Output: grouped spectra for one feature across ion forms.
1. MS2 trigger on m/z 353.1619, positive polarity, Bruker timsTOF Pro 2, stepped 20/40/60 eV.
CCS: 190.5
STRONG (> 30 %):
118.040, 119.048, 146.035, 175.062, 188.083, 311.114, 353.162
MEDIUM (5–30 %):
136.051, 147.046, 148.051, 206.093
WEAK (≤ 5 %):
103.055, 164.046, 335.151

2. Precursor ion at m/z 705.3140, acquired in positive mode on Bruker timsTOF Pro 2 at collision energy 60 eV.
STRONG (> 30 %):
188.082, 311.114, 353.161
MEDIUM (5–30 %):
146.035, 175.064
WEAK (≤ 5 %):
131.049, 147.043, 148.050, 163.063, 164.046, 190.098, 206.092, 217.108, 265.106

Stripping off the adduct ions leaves 352.1546 from 353.1619 as [M+H]+, 352.1534 from 705.3140 as [2M+H]+.
Question: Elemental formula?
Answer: C19H20N4O3
Question: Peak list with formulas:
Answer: from the [2M+H]+ precursor, 353.161 C19H21N4O3+, 311.114 C16H15N4O3+, 217.108 C11H13N4O+, 188.082 C10H10N3O+, 146.035 C7H4N3O+
Question: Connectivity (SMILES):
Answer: c1ccccc1C(CNC(=O)c1cnc2c(cnn2C(C)C)c1)C(=O)O
